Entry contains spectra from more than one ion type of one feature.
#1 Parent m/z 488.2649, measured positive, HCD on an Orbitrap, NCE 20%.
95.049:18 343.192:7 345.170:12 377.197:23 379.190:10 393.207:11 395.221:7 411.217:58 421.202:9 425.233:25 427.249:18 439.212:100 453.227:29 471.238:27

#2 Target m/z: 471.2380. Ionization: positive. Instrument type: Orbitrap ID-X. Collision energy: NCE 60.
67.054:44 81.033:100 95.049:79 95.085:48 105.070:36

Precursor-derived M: 470.2311 from 488.2649 as [M+NH4]+; 470.2307 from 471.2380 as [M+H]+.
Give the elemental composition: C27H34O7. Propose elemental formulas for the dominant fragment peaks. from the [M+NH4]+ precursor, 471.238 C27H35O7+, 453.227 C27H33O6+, 439.212 C26H31O6+, 425.233 C26H33O5+, 411.217 C25H31O5+. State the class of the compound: Triterpenoids. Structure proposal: O1C(=O)CC23OC4CC(=O)C(C)(C)C(CC(=O)OC)C4(C)C(CCC2(C)C1c1ccoc1)C3=C. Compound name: Methyl angolensate.
